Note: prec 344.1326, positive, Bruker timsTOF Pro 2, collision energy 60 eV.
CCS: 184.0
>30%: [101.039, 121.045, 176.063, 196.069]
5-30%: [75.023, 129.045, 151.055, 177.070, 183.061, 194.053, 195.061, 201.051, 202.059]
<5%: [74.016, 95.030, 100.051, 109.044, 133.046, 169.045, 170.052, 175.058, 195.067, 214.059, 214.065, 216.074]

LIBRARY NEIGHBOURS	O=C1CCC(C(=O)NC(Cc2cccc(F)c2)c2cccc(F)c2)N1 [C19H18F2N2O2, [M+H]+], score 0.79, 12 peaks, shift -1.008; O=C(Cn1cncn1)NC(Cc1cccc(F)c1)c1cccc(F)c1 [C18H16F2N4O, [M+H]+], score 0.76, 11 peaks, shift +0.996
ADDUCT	[M+H]+
FORMULA	C17H15F2N5O
PRECURSOR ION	C17H16F2N5O+
FRAGMENTS	177.070 C14H9+; 101.039 C8H5+; 75.023 C6H3+
RDBE	12
GROUPS	amide, benzene ring, aryl fluoride
SMILES	O=C(Cn1cnnn1)NC(Cc1cccc(F)c1)c1cccc(F)c1
NAME	N-[1,2-bis(3-fluorophenyl)ethyl]-2-(1H-1,2,3,4-tetrazol-1-yl)acetamide
